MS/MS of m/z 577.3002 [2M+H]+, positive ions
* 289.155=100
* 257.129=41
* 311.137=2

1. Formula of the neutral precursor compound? C16H20N2O3
2. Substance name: (2S)-1-[3-(methoxymethyl)-1-benzofuran-2-carbonyl]-2-methylpiperazine
3. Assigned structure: COCc1c(C(=O)N2CCNCC2C)oc2ccccc12
4. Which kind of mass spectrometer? Bruker timsTOF Pro 2
5. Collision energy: 20 eV
6. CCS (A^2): 238.2
